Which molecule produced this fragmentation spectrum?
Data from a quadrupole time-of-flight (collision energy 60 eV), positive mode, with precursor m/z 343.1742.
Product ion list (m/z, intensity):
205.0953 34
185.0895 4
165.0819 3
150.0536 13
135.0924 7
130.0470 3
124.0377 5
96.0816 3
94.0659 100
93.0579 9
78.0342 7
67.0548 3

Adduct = [M+H]+
Precursor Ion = C16H22F3N4O+
Fragments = 205.0953 C9H12F3N2+; 165.0819 C9H10FN2+; 96.0816 C6H10N+; 78.0342 C5H4N+
Formula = C16H21F3N4O
Rdbe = 7
Smiles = Cc1nn(CC(F)(F)F)c(C)c1C(C)C(=O)NCc1ccn(C)c1
